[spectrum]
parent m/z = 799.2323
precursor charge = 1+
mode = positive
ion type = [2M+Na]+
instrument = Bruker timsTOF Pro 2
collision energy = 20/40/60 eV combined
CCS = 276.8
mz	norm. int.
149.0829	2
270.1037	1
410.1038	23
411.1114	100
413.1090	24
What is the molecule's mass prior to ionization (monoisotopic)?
388.1224
Neutral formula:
C17H25ClN2O4S
